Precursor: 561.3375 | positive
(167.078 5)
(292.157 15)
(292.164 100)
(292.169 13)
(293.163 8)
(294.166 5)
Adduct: [2M+Na]+
Neutral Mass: 269.1739
Formula: C13H23N3O3
Instrument: Bruker timsTOF Pro 2
Collision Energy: 60 eV
Ccs: 239.1
